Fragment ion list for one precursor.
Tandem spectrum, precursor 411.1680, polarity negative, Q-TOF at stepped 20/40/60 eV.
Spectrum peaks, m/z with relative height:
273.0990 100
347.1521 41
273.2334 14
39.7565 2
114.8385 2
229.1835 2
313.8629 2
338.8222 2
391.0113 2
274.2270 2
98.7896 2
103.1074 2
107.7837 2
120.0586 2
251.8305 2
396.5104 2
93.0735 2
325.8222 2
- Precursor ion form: [M+HCOO]-
- Empirical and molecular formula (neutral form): C20H22N4O3
- Output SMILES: CC(NC(=O)CCc1nc(-c2ccccn2)no1)C(O)Cc1ccccc1
